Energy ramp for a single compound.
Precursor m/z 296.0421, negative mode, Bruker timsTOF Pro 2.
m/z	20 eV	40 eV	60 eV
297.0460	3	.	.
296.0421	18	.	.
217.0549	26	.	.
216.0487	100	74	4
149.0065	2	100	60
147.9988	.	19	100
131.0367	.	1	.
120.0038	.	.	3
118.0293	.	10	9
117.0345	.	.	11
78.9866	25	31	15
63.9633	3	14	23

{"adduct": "[M-H]-", "fragments": "216.0487 C12H10NOS-, 78.9866 CH3O2S-, 63.9633 O2S-", "formula": "C13H15NO3S2", "smiles": "CC(C)(c1nc(-c2ccc(O)cc2)cs1)S(C)(=O)=O"}
